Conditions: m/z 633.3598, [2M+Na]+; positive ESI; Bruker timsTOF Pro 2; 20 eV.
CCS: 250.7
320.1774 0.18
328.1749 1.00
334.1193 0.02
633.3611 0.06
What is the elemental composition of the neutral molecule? C15H23N5O2
Which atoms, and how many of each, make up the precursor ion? C30H46N10NaO4+
